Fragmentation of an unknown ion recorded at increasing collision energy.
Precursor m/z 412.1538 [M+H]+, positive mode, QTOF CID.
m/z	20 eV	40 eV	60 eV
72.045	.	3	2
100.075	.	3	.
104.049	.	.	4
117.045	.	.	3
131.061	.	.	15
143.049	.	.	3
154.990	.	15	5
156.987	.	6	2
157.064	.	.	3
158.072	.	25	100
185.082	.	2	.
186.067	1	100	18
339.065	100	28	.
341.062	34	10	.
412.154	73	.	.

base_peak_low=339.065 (C17H12ClN4O2+); base_peak_high=158.072 (C9H8N3+)
FRAGMENTS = 339.065 C17H12ClN4O2+, 186.067 C10H8N3O+, 158.072 C9H8N3+
FORMULA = C21H22ClN5O2
SMILES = CCN(CC)C(=O)c1ccc(NC(=O)c2cncc(-c3cnn(C)c3)c2)cc1Cl
NAME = N-[3-chloro-4-(diethylcarbamoyl)phenyl]-5-(1-methyl-1H-pyrazol-4-yl)pyridine-3-carboxamide
